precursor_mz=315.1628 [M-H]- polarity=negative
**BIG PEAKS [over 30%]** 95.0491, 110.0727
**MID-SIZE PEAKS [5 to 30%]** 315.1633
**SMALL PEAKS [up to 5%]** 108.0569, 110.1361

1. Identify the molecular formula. C17H21FN4O
2. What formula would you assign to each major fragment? 110.0727 C5H8N3-; 108.0569 C5H6N3-; 95.0491 C6H7O-
3. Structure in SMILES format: C(c1ccc(F)cc1)C1CCCN1C(=O)Nc1cc(C)nn1C
4. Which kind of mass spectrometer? Bruker timsTOF Pro 2
5. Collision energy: 20/40/60 eV combined
6. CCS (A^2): 180.8
